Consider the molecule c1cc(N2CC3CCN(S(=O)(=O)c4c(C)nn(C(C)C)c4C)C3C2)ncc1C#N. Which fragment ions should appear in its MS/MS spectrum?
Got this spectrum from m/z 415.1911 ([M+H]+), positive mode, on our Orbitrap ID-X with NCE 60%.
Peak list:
+++ (over 30%): 159.022 [C5H7N2O2S+] | ++ (5 to 30%): 42.034 [C2H4N+] / 82.065 [C5H8N+] / 84.081 [C5H10N+] / 111.055 / 201.069 [C8H13N2O2S+] | + (up to 5%): 94.065 [C6H8N+] / 123.066 / 213.114 [C12H13N4+]
